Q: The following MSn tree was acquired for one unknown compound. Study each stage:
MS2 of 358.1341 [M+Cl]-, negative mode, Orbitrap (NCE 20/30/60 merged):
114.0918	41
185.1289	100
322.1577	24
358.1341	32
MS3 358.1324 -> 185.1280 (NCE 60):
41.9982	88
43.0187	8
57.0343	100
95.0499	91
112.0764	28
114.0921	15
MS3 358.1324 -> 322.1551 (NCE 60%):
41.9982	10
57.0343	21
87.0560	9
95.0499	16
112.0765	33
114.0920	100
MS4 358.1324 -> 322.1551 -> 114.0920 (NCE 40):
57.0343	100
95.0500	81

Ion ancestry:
C16H22ClFN3O3- -(ClH)-> C16H21FN3O3- -(C10H9FN2O2)-> C6H12NO-
Question: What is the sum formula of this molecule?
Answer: C16H22FN3O3
Question: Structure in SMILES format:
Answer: CCNC(=O)NC1CCCC(OC(=O)Nc2ccc(F)cc2)C1
Question: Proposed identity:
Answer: 3-(3-Ethylureido)cyclohexyl (4-fluorophenyl)carbamate
